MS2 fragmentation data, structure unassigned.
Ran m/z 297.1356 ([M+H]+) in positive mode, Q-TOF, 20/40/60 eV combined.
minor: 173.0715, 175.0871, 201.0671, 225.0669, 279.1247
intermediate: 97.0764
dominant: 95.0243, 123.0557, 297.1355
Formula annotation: C16H16N4O2. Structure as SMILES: CCn1cc(C(=O)Nc2ccc(C)c(-c3ncco3)c2)cn1.
